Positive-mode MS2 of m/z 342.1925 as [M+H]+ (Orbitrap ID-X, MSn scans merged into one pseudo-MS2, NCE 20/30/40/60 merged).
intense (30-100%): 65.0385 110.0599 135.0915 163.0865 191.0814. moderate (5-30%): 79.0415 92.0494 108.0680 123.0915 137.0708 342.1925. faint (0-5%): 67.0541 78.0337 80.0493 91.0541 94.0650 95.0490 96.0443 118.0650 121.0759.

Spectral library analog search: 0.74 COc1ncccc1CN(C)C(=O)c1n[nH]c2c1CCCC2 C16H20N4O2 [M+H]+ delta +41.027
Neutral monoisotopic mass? 341.1852
Formula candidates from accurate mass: C18H23N5O2 (+0.1 ppm), C13H26F3N5S (-2.6 ppm), C13H24ClN9 (+2.6 ppm); 16 CHNOPSFCl formulas within 5 ppm
What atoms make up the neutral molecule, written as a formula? C18H23N5O2
Note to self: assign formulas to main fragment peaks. 191.0814 C10H11N2O2+; 163.0865 C9H11N2O+; 137.0708 C7H9N2O+; 135.0915 C8H11N2+; 123.0915 C7H11N2+; 108.0680 C6H8N2+; 92.0494 C6H6N+; 79.0415 C5H5N+
RDB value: 10
Anyone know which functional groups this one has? amide, pyridine
Which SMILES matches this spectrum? CC(C(=O)NCc1cccnc1N(C)C)n1nc2c(cc1=O)CCC2
